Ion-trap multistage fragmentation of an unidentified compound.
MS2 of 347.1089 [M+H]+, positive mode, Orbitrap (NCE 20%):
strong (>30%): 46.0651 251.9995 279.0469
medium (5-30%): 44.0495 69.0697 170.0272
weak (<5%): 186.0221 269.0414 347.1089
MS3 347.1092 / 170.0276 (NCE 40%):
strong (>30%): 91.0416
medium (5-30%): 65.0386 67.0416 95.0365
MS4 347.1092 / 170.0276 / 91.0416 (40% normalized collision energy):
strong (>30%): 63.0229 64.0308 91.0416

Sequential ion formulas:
C14H23N2O4S2+, minus C7H15NO2S gives C7H8NO2S+
- Which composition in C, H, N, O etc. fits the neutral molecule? C14H22N2O4S2
- Please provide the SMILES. CN(C)S(=O)(=O)c1cc(S(C)(=O)=O)ccc1NCC1CCC1
